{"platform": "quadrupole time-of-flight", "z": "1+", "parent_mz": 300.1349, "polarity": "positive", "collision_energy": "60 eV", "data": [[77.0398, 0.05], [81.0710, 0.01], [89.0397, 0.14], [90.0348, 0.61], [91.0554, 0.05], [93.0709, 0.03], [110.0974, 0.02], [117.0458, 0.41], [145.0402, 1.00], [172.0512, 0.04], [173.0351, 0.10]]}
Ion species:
[M+H]+
Empirical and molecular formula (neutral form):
C16H17N3O3
Structure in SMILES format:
O=C(NC1CC2CC(O)C1C2)c1n[nH]c2ccccc2c1=O
